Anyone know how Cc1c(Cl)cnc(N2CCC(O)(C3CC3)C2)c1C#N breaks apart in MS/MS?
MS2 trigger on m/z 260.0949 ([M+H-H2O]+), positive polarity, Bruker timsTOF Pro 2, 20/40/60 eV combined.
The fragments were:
77.0389 (95, C6H5+), 93.0700 (61, C7H9+), 123.9954 (94, C6H3ClN+), 151.0063 (164, C7H4ClN2+), 152.0140 (58, C7H5ClN2+), 155.0606 (57, C10H7N2+), 168.0325 (104, C7H7ClN3+), 180.0328 (391, C8H7ClN3+), 183.0802 (59), 192.0338 (368, C9H7ClN3+), 203.0368 (68, C11H8ClN2+), 204.0342 (75, C10H7ClN3+), 218.0489 (511, C11H9ClN3+), 219.0563 (360, C11H10ClN3+), 244.0642 (61, C13H11ClN3+), 260.0955 (999, C14H15ClN3+)
